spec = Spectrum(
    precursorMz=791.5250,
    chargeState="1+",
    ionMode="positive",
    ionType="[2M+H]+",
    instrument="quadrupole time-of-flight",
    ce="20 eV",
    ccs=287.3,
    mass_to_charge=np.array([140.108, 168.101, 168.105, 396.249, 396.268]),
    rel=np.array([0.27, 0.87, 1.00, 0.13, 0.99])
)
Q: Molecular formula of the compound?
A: C24H33N3O2
Q: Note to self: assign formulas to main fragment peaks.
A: 168.101 C9H14NO2+, 140.108 C8H14NO+
Q: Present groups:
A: amide; benzene ring; indole; piperidine
Q: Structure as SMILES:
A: CCC(=O)N1CCCCC1C(=O)N1CCC(c2c[nH]c3c(CC)cccc23)CC1
Q: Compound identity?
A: 1-{2-[4-(7-ethyl-1H-indol-3-yl)piperidine-1-carbonyl]piperidin-1-yl}propan-1-one
